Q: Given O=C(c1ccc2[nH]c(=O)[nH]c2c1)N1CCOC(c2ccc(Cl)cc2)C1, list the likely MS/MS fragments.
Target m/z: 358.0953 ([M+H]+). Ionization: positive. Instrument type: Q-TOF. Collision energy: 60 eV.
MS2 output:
strong (>30%): 105.0452 [C6H5N2+] 133.0401 [C7H5N2O+] 161.0351 [C8H5N2O2+]
medium (5-30%): 78.0346 235.0866
weak (<5%): 110.9998 [C6H4Cl+] 193.0894 221.0716 236.0944
